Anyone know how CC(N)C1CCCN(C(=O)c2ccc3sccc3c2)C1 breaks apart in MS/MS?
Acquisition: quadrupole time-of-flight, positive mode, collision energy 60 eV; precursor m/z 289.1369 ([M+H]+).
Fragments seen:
high (above 30% of base peak) | 133.012 [C8H5S+]
mid (5-30%) | 89.039; 151.023; 161.007 [C9H5OS+]; 161.018
